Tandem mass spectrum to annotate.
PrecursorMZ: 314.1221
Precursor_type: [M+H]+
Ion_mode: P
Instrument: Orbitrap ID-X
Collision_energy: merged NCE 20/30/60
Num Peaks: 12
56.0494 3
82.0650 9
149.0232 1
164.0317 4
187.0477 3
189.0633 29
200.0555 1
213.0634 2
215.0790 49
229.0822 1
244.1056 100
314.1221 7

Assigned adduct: [M+H]+. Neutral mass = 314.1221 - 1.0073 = 313.1148 Da.
Mass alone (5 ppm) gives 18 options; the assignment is C13H14F3N5O, error -0.7 ppm, RDBE 8.
Here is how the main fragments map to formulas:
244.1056 C11H13F3N3+, loss of C2H2N2O
215.0790 C10H10F3N2+, loss of C3H5N3O
189.0633 C8H8F3N2+, loss of C5H7N3O
82.0650 C5H8N+, loss of C8H7F3N4O
Fragments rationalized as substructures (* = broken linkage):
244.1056 *CN1CCN(c2ccc(C(F)(F)F)cn2)CC1
215.0790 *CCN(CC*)c1ccc(C(F)(F)F)cn1
Answer: 1-[(1,3,4-oxadiazol-2-yl)methyl]-4-[5-(trifluoromethyl)pyridin-2-yl]piperazine; C13H14F3N5O; FC(F)(F)c1ccc(N2CCN(Cc3nnco3)CC2)nc1
